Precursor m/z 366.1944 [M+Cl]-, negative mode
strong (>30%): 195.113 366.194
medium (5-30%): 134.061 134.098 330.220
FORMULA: C19H29N3O2
FRAGMENTS: 195.113 C10H15N2O2-, 134.098 C9H12N-, 134.061 C8H8NO-
SMILES: CC(C)c1ccc(NC(=O)CCC(=O)NCCN2CCCC2)cc1
INSTRUMENT: Orbitrap ID-X
COLLISION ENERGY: stepped or merged NCE 15/20/60
